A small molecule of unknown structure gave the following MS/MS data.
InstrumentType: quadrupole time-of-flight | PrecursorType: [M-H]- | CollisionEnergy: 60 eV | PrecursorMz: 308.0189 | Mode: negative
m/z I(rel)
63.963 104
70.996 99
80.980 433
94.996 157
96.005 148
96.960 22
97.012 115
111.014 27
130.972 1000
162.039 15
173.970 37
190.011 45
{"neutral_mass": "309.0260", "precursor_ion": "C11H15ClNO3S2-", "formula": "C11H16ClNO3S2", "groups": "sulfonamide, thiophene, aryl chloride", "smiles": "C1CCOCCC1NS(=O)(=O)c1cc(C)c(Cl)s1"}
